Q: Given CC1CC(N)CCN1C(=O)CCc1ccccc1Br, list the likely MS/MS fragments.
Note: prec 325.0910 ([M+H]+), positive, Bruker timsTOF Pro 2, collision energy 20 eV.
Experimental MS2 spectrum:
- strong: 98.0968 [C6H12N+], 115.1231 [C6H15N2+], 325.0913 [C15H22BrN2O+]
- medium: 182.9810 [C8H8Br+], 308.0650 [C15H19BrNO+]
- weak: 210.9762 [C9H8BrO+]
